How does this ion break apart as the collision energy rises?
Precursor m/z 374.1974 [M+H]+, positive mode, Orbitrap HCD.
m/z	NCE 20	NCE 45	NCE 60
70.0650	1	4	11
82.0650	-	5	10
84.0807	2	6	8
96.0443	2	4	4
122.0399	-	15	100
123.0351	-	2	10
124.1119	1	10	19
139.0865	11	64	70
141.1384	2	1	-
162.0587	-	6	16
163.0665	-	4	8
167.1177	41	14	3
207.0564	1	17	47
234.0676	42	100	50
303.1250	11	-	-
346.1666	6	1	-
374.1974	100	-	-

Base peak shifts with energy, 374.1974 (C19H25FN5O2+) first, then 122.0399 (C7H5FN+) at the top of the ramp.
Q: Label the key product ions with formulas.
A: 303.1250 C15H16FN4O2+, 234.0676 C11H9FN3O2+, 167.1177 C9H15N2O+, 162.0587 C9H7FN2+, 139.0865 C7H11N2O+, 124.1119 C8H14N+, 122.0399 C7H5FN+, 70.0650 C4H8N+
Q: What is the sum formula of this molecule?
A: C19H24FN5O2
Q: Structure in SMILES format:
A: NC(=O)C1CC(C(=O)N2CCC(N3CCCC3)C2)=NN1c1ccc(F)cc1
